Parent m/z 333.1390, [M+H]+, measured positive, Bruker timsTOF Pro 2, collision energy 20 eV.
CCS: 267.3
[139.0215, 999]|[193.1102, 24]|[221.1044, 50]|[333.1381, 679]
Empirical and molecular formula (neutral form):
C16H20N4O2S
Can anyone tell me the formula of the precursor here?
C16H21N4O2S+
Assigned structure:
O(C)c1ccnc(N2CCN(C(=O)c3cc(C)c(C)s3)CC2)n1
